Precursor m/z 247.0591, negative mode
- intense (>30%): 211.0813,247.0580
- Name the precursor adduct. [M+Cl]-
- Candidate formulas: C7H16O7 (+0.5 ppm), C8H15ClF2N2 (+2.4 ppm), C6H14F2N4S (-4.8 ppm)
- Deduce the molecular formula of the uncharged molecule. C7H16O7
- State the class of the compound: Organic oxygen compounds > Organooxygen compounds
- Biosynthetic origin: Carbohydrates; Saccharides; Monosaccharides
- Moieties: alcohol
- Which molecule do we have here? Perseitol
- Connectivity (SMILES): OCC(O)C(O)C(O)C(O)C(O)CO
- MS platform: Orbitrap ID-X
- Which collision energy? 15% (normalized)
